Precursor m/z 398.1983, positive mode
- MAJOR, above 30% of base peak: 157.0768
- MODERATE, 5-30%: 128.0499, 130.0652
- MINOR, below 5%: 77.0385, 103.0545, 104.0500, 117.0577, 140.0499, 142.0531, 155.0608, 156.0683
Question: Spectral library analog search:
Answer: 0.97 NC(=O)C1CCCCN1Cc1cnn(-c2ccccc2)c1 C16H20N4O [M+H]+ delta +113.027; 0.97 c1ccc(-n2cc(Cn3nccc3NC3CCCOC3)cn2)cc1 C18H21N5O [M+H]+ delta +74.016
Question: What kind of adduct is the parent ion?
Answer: [M+H]+
Question: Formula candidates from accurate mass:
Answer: C24H23N5O (+1.9 ppm), C21H29F2NO2S (+5.8 ppm), C11H27F4N7O2S (+6.8 ppm); 68 CHNOPSFCl formulas within 10 ppm
Question: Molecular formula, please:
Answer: C24H23N5O
Question: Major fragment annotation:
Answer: 157.0768 C10H9N2+; 128.0499 C9H6N+; 77.0385 C6H5+
Question: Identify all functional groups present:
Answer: amide; benzene ring; pyrazole
Question: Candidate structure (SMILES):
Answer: CN(Cc1cnn(-c2ccccc2)c1)C(=O)c1cc(C2CC2)nn1-c1ccccc1
Question: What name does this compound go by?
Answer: 3-cyclopropyl-N-methyl-1-phenyl-N-[(1-phenyl-1H-pyrazol-4-yl)methyl]-1H-pyrazole-5-carboxamide
Question: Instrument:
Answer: Bruker timsTOF Pro 2
Question: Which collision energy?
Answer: 20/40/60 eV combined
Question: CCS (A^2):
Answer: 200.0
